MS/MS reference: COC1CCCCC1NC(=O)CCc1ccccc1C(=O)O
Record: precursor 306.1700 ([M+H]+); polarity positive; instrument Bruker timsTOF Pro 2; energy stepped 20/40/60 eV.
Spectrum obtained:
77.0395:14[C6H5+] 79.0551:9[C6H7+] 81.0708:29[C6H9+] 98.0972:59[C6H12N+] 103.0549:57[C8H7+] 113.0967:5[C7H13O+] 130.0657:7[C9H8N+] 130.1233:18[C7H16NO+] 131.0498:80[C9H7O+] 148.0764:6[C9H10NO+] 149.0603:20[C9H9O2+] 158.0605:6[C10H8NO+] 159.0451:22[C10H7O2+] 176.0711:23[C10H10NO2+] 177.0589:11 256.1339:100[C16H18NO2+] 274.1445:22[C16H20NO3+] 306.1706:14[C17H24NO4+]
